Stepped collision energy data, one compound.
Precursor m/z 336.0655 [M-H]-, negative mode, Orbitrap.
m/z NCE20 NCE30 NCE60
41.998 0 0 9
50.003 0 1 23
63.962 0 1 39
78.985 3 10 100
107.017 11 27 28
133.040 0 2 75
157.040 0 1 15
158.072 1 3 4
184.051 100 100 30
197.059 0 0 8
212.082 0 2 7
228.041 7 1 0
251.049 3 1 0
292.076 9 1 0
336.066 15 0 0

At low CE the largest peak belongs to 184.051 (C10H6N3O-); by high CE, 78.985 (CH3O2S-) is largest.
Fragments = 184.051 C10H6N3O-, 157.040 C9H5N2O-, 107.017 C3H7O2S-, 78.985 CH3O2S-, 63.962 O2S-, 50.003 C3N-
Formula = C14H15N3O5S
Smiles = CC(C(=O)Nc1cccc(-n2ccc(C(=O)O)n2)c1)S(C)(=O)=O
